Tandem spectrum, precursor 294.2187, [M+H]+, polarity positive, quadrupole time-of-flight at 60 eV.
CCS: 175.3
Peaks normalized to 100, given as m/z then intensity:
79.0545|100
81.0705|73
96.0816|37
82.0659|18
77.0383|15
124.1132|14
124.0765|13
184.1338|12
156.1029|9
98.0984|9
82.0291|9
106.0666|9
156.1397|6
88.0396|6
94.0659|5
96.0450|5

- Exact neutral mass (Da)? 293.2103
- Best-matching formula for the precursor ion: C16H28N3O2+
- What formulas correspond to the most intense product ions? 96.0816 C6H10N+; 82.0659 C5H8N+; 81.0705 C6H9+; 79.0545 C6H7+; 77.0383 C6H5+
- Peak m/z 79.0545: C6H7+
- Which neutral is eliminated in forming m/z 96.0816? C10H18N2O2
- Which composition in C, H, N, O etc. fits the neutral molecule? C16H27N3O2
- Determine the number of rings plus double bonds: 5
- Predicted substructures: amide, methoxy, piperidine, imidazole
- SMILES: COCC1CCN(C(=O)CCn2ccnc2C(C)C)CC1
